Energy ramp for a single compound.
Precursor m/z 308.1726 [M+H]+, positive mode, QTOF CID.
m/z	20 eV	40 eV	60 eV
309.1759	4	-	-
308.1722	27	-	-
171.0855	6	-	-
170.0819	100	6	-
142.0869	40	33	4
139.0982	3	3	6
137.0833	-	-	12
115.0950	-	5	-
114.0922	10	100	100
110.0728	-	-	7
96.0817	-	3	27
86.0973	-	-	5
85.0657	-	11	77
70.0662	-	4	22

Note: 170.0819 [C8H12NO3+] is the top peak at low CE, replaced by 114.0922 [C6H12NO+] once the energy is high.
Fragments: 170.0819 C8H12NO3+; 142.0869 C7H12NO2+; 137.0833 C6H9N4+; 114.0922 C6H12NO+; 96.0817 C6H10N+; 85.0657 C5H9O+; 70.0662 C4H8N+
Formula: C14H21N5O3
Smiles: Cc1nc2n(n1)CCN(C(=O)CN1CCCCC(O)C1=O)C2
